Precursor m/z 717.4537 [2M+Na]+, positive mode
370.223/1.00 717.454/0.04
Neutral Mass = 347.2321
Formula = C18H29N5O2
Instrument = Bruker timsTOF Pro 2
Collision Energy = 20 eV
Ccs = 265.3
